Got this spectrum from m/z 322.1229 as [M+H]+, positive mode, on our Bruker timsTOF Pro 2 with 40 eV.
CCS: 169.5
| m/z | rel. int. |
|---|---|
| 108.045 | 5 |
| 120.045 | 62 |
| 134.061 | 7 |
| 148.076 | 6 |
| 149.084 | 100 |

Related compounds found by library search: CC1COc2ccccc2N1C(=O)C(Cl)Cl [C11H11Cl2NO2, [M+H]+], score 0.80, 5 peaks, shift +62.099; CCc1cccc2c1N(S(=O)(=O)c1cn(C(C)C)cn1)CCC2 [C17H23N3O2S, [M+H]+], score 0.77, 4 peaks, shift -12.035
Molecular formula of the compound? C15H19N3O3S
Major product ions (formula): 149.084 C9H11NO+, 134.061 C8H8NO+, 120.045 C7H6NO+
Structure, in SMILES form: CC1CN(S(=O)(=O)c2c[nH]c(C(C)C)n2)c2ccccc2O1
